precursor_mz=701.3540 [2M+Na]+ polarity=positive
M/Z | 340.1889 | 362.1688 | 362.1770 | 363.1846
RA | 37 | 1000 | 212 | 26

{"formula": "C17H21N7O", "precursor_ion": "C34H42N14NaO2+", "fragments": "362.1688 C17H21N7NaO+", "instrument": "Bruker timsTOF Pro 2", "collision_energy": "40 eV", "ccs": "250.9"}
